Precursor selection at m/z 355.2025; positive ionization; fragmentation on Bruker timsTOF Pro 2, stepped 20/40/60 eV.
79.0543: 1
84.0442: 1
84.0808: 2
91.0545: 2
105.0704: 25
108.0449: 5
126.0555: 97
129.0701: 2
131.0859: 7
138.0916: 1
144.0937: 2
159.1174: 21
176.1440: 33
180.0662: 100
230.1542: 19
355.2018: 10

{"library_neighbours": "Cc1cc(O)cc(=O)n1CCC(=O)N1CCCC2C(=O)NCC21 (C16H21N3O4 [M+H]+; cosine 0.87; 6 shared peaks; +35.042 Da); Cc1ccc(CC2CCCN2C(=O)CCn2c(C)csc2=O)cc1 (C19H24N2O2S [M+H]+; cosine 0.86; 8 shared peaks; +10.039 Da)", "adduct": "[M+H]+", "formula": "C21H26N2O3", "precursor_ion": "C21H27N2O3+", "smiles": "Cc1ccc(C2CCCCN2C(=O)CCn2c(C)cc(O)cc2=O)cc1"}
